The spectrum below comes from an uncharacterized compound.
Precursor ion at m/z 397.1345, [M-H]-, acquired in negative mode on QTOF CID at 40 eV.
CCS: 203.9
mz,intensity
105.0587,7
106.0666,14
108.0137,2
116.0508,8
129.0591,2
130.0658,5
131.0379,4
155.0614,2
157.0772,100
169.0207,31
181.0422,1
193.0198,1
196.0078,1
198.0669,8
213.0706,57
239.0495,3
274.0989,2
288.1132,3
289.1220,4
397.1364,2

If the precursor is [M-H]-, then M = 397.1345 + 1.0073 = 398.1418 Da.
Accurate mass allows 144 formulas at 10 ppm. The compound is C20H22N4O3S (+1.3 ppm, 12 rings plus double bonds).
The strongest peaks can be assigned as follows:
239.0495 C10H11N2O3S-, loss of C10H10N2
213.0706 C9H13N2O2S-, loss of C11H8N2O
198.0669 C11H8N3O-, loss of C9H13NO2S
157.0772 C10H9N2-, loss of C10H12N2O3S
116.0508 C8H6N-, loss of C12H15N3O3S
106.0666 C7H8N-, loss of C13H13N3O3S
105.0587 C7H7N-, loss of C13H14N3O3S
Structure: Cc1ccc(S(=O)(=O)N(C)C)cc1NC(=O)c1cnn(-c2ccccc2C)c1 (C20H22N4O3S).
